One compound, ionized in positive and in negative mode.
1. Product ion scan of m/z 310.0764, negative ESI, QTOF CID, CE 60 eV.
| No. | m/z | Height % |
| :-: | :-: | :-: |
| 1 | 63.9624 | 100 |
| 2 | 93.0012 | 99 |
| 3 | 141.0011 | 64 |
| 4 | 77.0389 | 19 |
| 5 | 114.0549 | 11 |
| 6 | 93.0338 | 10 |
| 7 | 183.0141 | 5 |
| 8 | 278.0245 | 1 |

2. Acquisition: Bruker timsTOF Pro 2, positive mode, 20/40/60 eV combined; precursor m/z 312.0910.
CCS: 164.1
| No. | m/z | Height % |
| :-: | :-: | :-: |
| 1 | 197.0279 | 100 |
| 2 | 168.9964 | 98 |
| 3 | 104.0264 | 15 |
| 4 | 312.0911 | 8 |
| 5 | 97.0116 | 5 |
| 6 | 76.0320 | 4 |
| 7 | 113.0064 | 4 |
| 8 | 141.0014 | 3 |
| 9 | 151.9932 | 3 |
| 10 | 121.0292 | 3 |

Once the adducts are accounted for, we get 311.0837 from 310.0764 as [M-H]-, 311.0837 from 312.0910 as [M+H]+.
Q: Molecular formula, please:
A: C14H17NO5S
Q: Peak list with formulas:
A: from the [M-H]- precursor, 141.0011 C6H5O2S-, 114.0549 C5H8NO2-, 93.0012 C2H5O2S-, 77.0389 C6H5-, 63.9624 O2S-
Q: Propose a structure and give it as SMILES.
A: c1ccc(C(=O)N2CCC(C(=O)O)C2)c(S(=O)(=O)CC)c1
